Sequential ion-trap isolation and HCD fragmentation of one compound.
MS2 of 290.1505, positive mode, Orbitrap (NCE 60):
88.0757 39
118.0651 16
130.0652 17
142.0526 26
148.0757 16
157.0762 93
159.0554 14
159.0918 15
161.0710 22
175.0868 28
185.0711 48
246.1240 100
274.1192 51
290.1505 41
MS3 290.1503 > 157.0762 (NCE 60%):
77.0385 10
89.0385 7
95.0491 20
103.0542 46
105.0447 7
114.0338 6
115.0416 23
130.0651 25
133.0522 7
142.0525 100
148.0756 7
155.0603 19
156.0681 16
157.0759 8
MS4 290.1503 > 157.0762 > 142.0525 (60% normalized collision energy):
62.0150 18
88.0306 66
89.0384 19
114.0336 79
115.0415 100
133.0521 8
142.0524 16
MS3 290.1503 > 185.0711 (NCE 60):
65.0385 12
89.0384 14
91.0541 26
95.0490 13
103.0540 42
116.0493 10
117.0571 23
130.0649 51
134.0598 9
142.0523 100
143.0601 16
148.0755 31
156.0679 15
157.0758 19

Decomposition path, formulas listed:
C15H20N3O3+ -(C5H11NO3)-> C10H9N2+ -(CH3)-> C9H6N2+
C15H20N3O3+ -(C4H11NO2)-> C11H9N2O+
Question: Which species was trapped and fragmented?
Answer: [M+H]+
Question: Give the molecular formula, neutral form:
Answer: C15H19N3O3
Question: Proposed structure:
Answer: Cc1cc(C(C)O)c2nc(N3CCOCC3)cc(=O)n2c1
